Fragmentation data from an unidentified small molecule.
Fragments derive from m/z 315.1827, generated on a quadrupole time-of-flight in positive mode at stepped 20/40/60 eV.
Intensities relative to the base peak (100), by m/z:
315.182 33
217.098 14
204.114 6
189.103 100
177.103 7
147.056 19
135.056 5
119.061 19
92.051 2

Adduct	[M+H]+
Formula	C17H22N4O2
Smiles	CCCn1c(=O)n(Cc2nc(C(C)(C)C)no2)c2ccccc21
